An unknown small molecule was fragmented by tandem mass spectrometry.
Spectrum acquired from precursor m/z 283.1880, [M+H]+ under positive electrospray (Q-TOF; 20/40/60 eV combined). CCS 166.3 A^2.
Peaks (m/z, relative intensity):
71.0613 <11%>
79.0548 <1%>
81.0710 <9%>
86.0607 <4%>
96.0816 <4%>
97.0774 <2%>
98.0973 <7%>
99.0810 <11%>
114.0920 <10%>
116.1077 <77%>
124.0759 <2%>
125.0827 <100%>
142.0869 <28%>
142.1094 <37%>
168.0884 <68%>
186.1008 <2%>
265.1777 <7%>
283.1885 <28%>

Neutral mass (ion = [M+H]+): 283.1880 - 1.0073 = 282.1807 Da.
Searched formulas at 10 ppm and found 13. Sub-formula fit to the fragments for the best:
C12H22N6O2 +1.1 ppm, 100%
C10H27N4O3P -4.8 ppm, 61%
C11H26N2O6 +5.8 ppm, 40%
C10H21F3N6 +9.7 ppm, 43%
Record: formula C12H22N6O2; mass accuracy +1.1 ppm; RDBE 5; chosen by fragment support.
Peak-by-peak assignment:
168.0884 C6H10N5O+, loss of C6H13NO
142.1094 C5H12N5+, loss of C7H11NO2
142.0869 C7H12NO2+, loss of C5H11N5
125.0827 C5H9N4+, loss of C7H14N2O2
116.1077 C6H14NO+, loss of C6H9N5O
99.0810 C6H11O+, loss of C6H12N6O
71.0613 C3H7N2+, loss of C9H16N4O2
Note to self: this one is CN(C)c1nnc(CNC(=O)N2CCCC2(C)CO)[nH]1, C12H22N6O2.
